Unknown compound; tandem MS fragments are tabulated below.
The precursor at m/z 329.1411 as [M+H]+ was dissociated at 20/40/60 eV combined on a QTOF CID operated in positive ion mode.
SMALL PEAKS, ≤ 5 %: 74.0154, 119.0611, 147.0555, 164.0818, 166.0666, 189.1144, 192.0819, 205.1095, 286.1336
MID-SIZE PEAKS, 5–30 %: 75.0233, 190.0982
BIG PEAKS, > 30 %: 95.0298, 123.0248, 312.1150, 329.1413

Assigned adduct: [M+H]+. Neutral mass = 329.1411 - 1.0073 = 328.1338 Da.
Elemental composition C17H17FN4O2 (+0.8 ppm, RDBE 11), picked from 50 formulas within 10 ppm.
Formulas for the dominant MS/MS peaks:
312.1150 C17H15FN3O2+, loss of ammonia (H3N)
192.0819 C11H11FNO+, loss of C6H7N3O
166.0666 C9H9FNO+, loss of C8H9N3O
123.0248 C7H4FO+, loss of C10H14N4O
95.0298 C6H4F+, loss of C11H14N4O2
75.0233 C6H3+, loss of C11H15FN4O2
Parts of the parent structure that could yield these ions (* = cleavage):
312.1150 *C(=O)c1ccc(N2CCN(C(=O)c3cccc(F)c3)CC2)nc1
192.0819 *CCN(CC*)C(=O)c1cccc(F)c1
123.0248 *C(=O)c1cccc(F)c1
95.0298 *c1cccc(F)c1
Everything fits NC(=O)c1ccc(N2CCN(C(=O)c3cccc(F)c3)CC2)nc1, a C17H17FN4O2 molecule.
